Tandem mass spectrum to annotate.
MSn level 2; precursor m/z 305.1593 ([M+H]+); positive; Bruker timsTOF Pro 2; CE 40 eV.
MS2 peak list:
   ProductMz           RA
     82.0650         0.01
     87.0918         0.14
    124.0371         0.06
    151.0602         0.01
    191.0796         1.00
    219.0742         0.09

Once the [M+H]+ adduct is accounted for, M = 305.1593 - 1.0073 = 304.1520 Da.
Taking C13H19F3N4O from the 22 candidates at 10 ppm (+3.0 ppm error, RDBE 5).
Observed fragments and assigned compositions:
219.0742 C9H10F3N2O+, loss of C4H10N2
191.0796 C8H10F3N2+, loss of C5H10N2O
87.0918 C4H11N2+, loss of C9H9F3N2O
Fragment-to-structure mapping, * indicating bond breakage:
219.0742 *C(=O)Cc1c(C)nn(CC(F)(F)F)c1C
191.0796 *Cc1c(C)nn(CC(F)(F)F)c1C
87.0918 *N1CCNCC1
Identified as Cc1nn(CC(F)(F)F)c(C)c1CC(=O)N1CCNCC1 (molecular formula C13H19F3N4O).
